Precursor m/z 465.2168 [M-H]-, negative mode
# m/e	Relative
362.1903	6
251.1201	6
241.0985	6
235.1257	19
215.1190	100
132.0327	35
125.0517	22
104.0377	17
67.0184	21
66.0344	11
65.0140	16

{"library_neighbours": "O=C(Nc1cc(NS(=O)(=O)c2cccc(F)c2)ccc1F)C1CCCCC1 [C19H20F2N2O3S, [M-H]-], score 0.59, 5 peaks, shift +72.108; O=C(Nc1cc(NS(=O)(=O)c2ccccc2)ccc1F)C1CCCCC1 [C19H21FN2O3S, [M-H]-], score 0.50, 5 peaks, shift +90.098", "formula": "C23H27FN8O2", "fragments": "251.1201 C13H16FN2O2-, 241.0985 C14H13N2O2-, 235.1257 C13H16FN2O-, 215.1190 C13H15N2O-, 125.0517 C6H6FN2-, 67.0184 C4H3O-, 66.0344 C4H4N-", "groups": "amide, benzene ring, piperidine, aryl fluoride", "smiles": "n1c(N2CCC(C(=O)Nc3ccc(F)c(NC(=O)C4CCCCC4)c3)CC2)ccc2nnnn12", "instrument": "Orbitrap ID-X", "collision_energy": "60% (normalized)"}
